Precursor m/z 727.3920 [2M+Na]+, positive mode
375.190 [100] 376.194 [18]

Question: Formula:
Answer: C19H24N6O
Question: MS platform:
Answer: Bruker timsTOF Pro 2
Question: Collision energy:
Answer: 40 eV
Question: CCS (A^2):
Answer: 281.8
